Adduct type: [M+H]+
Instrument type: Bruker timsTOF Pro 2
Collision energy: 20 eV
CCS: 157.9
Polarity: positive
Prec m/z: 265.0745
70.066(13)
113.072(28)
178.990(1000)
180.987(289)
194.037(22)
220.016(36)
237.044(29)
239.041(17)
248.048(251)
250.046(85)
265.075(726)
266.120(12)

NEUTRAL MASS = 264.0666
PRECURSOR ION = C13H14ClN2O2+
FRAGMENTS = 248.048 C13H11ClNO2+, 220.016 C11H7ClNO2+, 178.990 C9H4ClO2+
NEUTRAL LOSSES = H3N (ammonia) to 248.048
FORMULA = C13H13ClN2O2
RDBE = 8
GROUPS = amide, primary amine, benzene ring, pyrrolidine, furan, aryl chloride
SMILES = C1C(N)CCN1C(=O)c1cc2cccc(Cl)c2o1
